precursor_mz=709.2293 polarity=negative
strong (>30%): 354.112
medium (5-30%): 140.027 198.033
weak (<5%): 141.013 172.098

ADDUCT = [2M-H]-
FORMULA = C17H22ClNO5
PRECURSOR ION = C34H43Cl2N2O10-
FRAGMENTS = 354.112 C17H21ClNO5-, 198.033 C9H9ClNO2-, 140.027 C7H7ClN-
GROUPS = carboxylic acid; amide; benzene ring; aryl chloride
SMILES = Cc1cc(OCC(=O)NCC(C(=O)O)C2CCOCC2)ccc1Cl
INSTRUMENT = Bruker timsTOF Pro 2
COLLISION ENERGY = stepped 20/40/60 eV
CCS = 256.0
